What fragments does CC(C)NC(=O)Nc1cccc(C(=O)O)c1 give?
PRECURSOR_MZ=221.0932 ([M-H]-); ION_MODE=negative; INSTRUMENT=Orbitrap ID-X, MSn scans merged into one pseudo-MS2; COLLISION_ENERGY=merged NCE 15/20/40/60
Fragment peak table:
65.0394:5;
92.0504:100 = C6H6N-;
136.0399:52 = C7H6NO2-;
177.1028:5 = C10H13N2O-;
221.0926:11 = C11H13N2O3-
